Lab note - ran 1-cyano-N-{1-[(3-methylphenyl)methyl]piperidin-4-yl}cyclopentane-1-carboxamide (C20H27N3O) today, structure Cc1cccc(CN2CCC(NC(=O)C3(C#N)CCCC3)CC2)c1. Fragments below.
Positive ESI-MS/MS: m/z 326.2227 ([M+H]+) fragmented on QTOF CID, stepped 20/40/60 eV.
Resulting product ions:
**over 30%** 105.070 [C8H9+] 326.224 [C20H28N3O+]
**5 to 30%** 77.039 [C6H5+] 79.054 [C6H7+] 103.054 [C8H7+]
**up to 5%** 82.065 [C5H8N+]
Ion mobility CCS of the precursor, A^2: 184.1
